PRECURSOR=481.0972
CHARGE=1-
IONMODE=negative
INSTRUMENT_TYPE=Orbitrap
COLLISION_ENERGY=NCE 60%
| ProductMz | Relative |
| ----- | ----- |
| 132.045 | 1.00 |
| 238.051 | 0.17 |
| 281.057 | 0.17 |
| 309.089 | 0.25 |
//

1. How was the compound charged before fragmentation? [M+Cl]-
2. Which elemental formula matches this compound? C25H19FN2O5
3. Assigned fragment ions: 281.057 C15H9N2O4-; 238.051 C14H8NO3-; 132.045 C8H6NO-
4. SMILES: C1COc2ccc(NC(=O)c3oc4ccccc4c3NC(=O)Cc3ccc(F)cc3)cc2O1
